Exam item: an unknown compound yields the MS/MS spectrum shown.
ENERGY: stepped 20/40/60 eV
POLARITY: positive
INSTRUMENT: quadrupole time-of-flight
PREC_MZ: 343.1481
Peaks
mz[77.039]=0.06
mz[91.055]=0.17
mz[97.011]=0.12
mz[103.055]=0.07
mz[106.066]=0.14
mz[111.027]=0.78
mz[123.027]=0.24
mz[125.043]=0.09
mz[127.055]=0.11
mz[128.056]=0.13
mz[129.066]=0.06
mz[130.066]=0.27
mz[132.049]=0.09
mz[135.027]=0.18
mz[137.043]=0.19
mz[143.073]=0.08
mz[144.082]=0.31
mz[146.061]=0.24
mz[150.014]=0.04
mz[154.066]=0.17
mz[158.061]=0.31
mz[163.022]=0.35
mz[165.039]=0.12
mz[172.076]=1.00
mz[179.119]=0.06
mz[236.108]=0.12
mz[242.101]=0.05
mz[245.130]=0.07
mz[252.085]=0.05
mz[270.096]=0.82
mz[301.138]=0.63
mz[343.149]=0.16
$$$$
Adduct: [M+H]+
Formula: C19H22N2O2S
Smiles: CC(=O)N(C)Cc1cccc(NC(=O)C2CC2c2ccc(C)s2)c1
